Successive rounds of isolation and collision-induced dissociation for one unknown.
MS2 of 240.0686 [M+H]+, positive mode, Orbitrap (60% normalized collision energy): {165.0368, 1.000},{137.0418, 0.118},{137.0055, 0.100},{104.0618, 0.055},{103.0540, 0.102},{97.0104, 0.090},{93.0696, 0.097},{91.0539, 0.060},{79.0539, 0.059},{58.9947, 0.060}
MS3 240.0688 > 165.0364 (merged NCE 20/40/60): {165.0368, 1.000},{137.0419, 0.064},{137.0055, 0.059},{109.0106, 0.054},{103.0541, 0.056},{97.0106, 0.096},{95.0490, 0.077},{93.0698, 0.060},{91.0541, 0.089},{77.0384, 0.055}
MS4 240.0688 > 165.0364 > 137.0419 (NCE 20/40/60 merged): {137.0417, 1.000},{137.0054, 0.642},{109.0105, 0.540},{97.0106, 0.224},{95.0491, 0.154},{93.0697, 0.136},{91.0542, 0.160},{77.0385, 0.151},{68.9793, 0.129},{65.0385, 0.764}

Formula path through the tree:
C11H14NO3S+ -(C2H5NO2)-> C9H9OS+ -(CO)-> C8H9S+
1. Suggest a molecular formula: C11H13NO3S
2. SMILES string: O=C(O)CNC(=O)c1cc2c(s1)CCCC2
3. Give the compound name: 2-(4,5,6,7-tetrahydro-1-benzothiophen-2-ylformamido)acetic acid
